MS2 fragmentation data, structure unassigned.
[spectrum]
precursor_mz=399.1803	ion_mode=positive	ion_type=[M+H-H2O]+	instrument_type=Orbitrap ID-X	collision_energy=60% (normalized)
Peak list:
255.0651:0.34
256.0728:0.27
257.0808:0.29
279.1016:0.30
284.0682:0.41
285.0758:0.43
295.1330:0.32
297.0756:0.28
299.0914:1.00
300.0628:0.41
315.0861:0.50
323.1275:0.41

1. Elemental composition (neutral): C23H28O7
2. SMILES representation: COc1cc2c(c(OC)c1OC)-c1c(cc3c(c1OC)OCO3)CC(C)C(C)C2O
3. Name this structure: Gomisin O
